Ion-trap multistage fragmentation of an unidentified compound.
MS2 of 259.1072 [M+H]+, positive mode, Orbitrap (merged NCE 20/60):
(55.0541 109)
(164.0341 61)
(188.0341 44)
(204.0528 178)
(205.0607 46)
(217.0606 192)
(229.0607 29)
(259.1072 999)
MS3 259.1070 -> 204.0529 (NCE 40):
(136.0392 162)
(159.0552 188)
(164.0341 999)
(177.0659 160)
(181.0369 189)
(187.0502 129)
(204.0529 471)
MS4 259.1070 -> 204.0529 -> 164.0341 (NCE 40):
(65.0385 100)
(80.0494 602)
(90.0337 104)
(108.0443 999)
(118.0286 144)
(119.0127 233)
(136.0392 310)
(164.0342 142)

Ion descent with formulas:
C14H15N2O3+ -(C4H7)-> C10H8N2O3+ -(C2H2N)-> C8H6NO3+
Proposed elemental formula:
C14H14N2O3
Q: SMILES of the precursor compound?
C1CCCn2c(nc3cc(C(=O)O)ccc3c2=O)C1
